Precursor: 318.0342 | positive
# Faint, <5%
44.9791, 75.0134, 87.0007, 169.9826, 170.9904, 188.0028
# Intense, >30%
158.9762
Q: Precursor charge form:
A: [M+H]+
Q: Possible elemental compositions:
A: C11H13Cl2N5S (+0.2 ppm), C12H2F3N7O (-1.2 ppm), C9H11F3NO6P (-2.2 ppm); 37 CHNOPSFCl formulas within 5 ppm
Q: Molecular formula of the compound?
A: C11H13Cl2N5S
Q: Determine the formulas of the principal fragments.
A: 158.9762 C7H5Cl2+
Q: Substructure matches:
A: secondary amine, thioether, benzene ring, aryl chloride
Q: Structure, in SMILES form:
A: Cn1nnnc1SCCNCc1c(Cl)cccc1Cl
Q: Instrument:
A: Orbitrap ID-X
Q: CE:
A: 60% (normalized)
